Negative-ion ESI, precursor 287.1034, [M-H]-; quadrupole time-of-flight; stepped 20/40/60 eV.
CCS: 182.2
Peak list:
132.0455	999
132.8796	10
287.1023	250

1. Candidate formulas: C15H16N2O4 (-1.1 ppm), C8H22ClN4O3P (-3.9 ppm), C9H22Cl2N4O2 (-4.5 ppm), C8H21FN4O2S2 (+5.8 ppm); 37 CHNOPSFCl formulas within 10 ppm
2. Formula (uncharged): C15H16N2O4
3. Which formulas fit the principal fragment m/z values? 132.0455 C8H6NO-
4. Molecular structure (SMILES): Cc1ccc2oc(C(=O)N3CCCC(C(=O)O)C3)cc2n1
